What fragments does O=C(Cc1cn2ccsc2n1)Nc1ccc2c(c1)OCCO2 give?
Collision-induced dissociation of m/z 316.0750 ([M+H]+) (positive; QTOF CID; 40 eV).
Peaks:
**SMALL PEAKS (below 5%)** 152.0713 [C8H10NO2+]
**MID-SIZE PEAKS (5-30%)** 111.0018,165.0122 [C7H5N2OS+]
**BIG PEAKS (above 30% of base peak)** 137.0171 [C6H5N2S+]
Collision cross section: 176.8
